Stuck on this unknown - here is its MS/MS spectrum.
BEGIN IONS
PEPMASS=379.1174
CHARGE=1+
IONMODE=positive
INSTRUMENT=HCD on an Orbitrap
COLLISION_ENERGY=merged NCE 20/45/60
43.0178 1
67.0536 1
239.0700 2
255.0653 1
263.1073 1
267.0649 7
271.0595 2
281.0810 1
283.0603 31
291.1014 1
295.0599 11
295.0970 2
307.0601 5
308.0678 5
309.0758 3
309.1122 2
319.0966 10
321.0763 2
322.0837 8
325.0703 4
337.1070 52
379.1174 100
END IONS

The [M+H]+ assignment implies a neutral mass of 379.1174 - 1.0073 = 378.1101 Da.
Even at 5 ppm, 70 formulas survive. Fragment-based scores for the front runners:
C20H20F2O3S 0.0 ppm, 99%
C12H16F2N6O6 +0.5 ppm, 99%
C22H18O6 -0.6 ppm, 99%
C16H19N4O5P +2.2 ppm, 99%
Tied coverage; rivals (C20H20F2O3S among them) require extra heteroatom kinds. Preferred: C22H18O6, -0.6 ppm, RDBE 14.
Fragment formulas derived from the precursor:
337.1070 C20H17O5+, loss of ketene (C2H2O)
322.0837 C19H14O5+, loss of C3H5O
319.0966 C20H15O4+, loss of acetic acid (C2H4O2)
295.0599 C17H11O5+, loss of C5H8O
283.0603 C16H11O5+, loss of C6H8O
Pieces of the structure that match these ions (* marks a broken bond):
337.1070 *Oc1ccc(-c2coc3cc4c(c(O)c3c2=O)C=CC(C)(C)O4)cc1
319.0966 *c1ccc(-c2coc3cc4c(c(O)c3c2=O)C=CC(C)(C)O4)cc1
295.0599 *c1cc2occ(-c3ccc(OC(C)=O)cc3)c(=O)c2c(O)c1*
Identity: Alpinumisoflavone acetate, C22H18O6, structure CC(=O)Oc1ccc(-c2coc3cc4c(c(O)c3c2=O)C=CC(C)(C)O4)cc1.
